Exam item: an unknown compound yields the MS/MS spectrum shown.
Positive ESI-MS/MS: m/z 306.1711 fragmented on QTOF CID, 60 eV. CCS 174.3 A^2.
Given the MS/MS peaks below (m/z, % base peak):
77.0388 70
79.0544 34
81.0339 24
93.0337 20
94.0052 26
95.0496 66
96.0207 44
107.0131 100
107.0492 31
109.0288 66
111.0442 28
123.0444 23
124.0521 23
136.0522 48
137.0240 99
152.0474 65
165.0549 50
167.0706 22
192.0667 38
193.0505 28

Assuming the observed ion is [M+H]+, M is 306.1711 - 1.0073 = 305.1638 Da.
Candidates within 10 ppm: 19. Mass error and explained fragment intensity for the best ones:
C10H23N7O2S +1.4 ppm, 89%
C17H23NO4 +3.7 ppm, 100%
C11H24N5O3P +7.0 ppm, 65%
Highest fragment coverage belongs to C17H23NO4, which deviates by +3.7 ppm and has RDBE 7.
Candidate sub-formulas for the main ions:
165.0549 C9H9O3+, loss of C8H15NO
137.0240 C7H5O3+, loss of C10H19NO
136.0522 C8H8O2+, loss of C9H16NO2
109.0288 C6H5O2+, loss of C11H19NO2
107.0131 C6H3O2+, loss of C11H21NO2
95.0496 C6H7O+, loss of C11H17NO3
77.0388 C6H5+, loss of C11H19NO4; phenyl
Match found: C17H23NO4 / CCN(C(=O)c1cc(OC)c2c(c1)OCCO2)C1CCCC1
